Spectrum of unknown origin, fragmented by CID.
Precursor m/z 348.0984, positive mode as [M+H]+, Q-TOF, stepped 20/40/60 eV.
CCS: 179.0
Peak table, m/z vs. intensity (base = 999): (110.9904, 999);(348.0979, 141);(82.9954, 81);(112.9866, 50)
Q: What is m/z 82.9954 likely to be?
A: C4H3S+
Q: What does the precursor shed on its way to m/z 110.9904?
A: C12H13F2N3
Q: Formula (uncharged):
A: C17H15F2N3OS
Q: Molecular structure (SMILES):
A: N#Cc1cc(F)c(N2CCCN(C(=O)c3ccsc3)CC2)c(F)c1
